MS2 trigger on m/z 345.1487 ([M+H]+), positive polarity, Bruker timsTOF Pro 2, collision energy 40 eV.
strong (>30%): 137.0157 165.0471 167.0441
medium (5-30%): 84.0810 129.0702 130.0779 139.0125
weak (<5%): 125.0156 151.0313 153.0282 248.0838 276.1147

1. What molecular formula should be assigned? C18H21ClN4O
2. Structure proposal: O=C(N1CCCC(n2cncn2)C1)C1(c2ccc(Cl)cc2)CCC1
